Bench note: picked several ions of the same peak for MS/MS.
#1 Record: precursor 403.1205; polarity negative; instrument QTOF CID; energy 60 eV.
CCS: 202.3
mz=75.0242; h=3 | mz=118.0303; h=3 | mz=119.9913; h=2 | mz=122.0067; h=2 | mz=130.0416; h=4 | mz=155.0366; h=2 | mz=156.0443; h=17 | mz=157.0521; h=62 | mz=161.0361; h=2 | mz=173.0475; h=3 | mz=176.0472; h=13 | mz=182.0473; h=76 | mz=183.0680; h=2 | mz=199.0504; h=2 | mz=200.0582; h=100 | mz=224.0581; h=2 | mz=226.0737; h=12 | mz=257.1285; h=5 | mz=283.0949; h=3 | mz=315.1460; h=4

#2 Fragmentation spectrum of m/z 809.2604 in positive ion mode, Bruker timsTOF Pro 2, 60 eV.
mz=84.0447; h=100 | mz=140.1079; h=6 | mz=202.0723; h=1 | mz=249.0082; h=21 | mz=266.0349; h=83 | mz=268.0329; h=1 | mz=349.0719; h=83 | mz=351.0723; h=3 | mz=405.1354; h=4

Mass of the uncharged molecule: 404.1278 from 403.1205 as [M-H]-; 404.1266 from 809.2604 as [2M+H]+.
1. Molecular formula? C17H20N6O4S
2. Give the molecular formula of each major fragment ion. from the [M-H]- precursor, 257.1285 C15H17N2O2-, 226.0737 C11H8N5O-, 200.0582 C9H6N5O-, 182.0473 C9H4N5-, 157.0521 C8H5N4-
3. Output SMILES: CC(C)(C)N1CC(NC(=O)c2ccc3c(c2)S(=O)(=O)Nc2ncnn2-3)CC1=O
